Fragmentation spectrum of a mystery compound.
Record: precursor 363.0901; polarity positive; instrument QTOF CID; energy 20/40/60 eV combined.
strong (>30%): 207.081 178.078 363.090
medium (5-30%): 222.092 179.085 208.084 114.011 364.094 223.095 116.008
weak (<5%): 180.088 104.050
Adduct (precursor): [M+H]+. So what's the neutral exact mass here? 362.0822. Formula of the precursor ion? C21H16ClN2O2+. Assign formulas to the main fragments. 222.092 C15H12NO+; 207.081 C15H11O+; 178.078 C14H10+. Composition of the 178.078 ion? C14H10+. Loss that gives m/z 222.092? C6H4ClNO. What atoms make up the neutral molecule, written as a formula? C21H15ClN2O2. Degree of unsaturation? 15. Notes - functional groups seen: amide; benzene ring; pyridine; furan; aryl chloride. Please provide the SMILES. O=C(NC(c1ccccc1)c1cc2ccccc2o1)c1ccncc1Cl.
